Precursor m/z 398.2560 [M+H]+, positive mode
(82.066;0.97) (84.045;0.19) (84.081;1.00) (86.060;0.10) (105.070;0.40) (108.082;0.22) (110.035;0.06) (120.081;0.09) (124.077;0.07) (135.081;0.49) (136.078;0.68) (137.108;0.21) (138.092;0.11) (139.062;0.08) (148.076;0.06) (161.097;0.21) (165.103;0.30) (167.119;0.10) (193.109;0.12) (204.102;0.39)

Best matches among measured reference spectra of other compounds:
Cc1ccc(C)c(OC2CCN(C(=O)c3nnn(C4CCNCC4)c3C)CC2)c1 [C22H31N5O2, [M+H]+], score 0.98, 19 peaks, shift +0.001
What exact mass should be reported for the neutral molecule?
397.2478
Based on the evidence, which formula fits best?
C22H31N5O2
Fragmentation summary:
204.102 C12H14NO2+, 135.081 C9H11O+, 105.070 C8H9+, 84.081 C5H10N+, 82.066 C5H8N+
Peaks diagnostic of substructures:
84.081 = tetrahydropyridinium (piperidine type)
Which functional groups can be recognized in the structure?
amide; secondary amine; benzene ring; piperidine
SMILES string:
Cc1cccc(C)c1OC1CCN(C(=O)c2nnn(C3CCNCC3)c2C)CC1
What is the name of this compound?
4-{4-[4-(2,6-dimethylphenoxy)piperidine-1-carbonyl]-5-methyl-1H-1,2,3-triazol-1-yl}piperidine
Instrument:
Bruker timsTOF Pro 2
Which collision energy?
40 eV
Collision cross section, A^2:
216.9
